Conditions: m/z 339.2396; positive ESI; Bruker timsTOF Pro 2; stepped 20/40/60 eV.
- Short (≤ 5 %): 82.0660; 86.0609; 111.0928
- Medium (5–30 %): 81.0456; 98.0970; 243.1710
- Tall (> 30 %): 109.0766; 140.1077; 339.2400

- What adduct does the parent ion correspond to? [M+H]+
- Formula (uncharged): C17H30N4O3
- Report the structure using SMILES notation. CCn1ccnc1CN1CC(COCC(=O)N(C)C)OC(C)(C)C1
